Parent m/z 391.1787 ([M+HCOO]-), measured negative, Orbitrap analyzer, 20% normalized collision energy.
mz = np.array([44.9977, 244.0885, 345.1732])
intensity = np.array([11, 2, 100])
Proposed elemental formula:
C18H23FN4O2
State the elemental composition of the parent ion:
C19H24FN4O4-
Major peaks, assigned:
345.1732 C18H22FN4O2-
Annotated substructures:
alcohol; urea; benzene ring; piperidine; pyrazole; aryl fluoride
Deduced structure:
CCCc1c(NC(=O)N2CCC(O)CC2)cnn1-c1cccc(F)c1
